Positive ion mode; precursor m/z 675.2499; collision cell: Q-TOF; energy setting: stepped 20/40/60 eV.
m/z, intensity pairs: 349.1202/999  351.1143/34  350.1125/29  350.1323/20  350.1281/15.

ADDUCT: [2M+Na]+
FORMULA: C15H22N2O4S
